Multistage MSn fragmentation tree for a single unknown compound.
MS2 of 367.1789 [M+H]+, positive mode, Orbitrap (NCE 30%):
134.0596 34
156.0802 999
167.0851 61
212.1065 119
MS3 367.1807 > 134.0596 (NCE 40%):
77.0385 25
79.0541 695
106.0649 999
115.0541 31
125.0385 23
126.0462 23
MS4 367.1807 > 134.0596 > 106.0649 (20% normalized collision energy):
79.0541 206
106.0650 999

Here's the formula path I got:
C25H23N2O+ -(C17H15N)-> C8H8NO+ -(CO)-> C7H8N+
formula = C25H22N2O
smiles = O=C(C(c1ccccc1)c1ccccc1)N1CCc2[nH]c3ccccc3c2C1
name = 2,2-diphenyl-1-(1,3,4,5-tetrahydro-2H-pyrido[4,3-b]indol-2-yl)ethanone
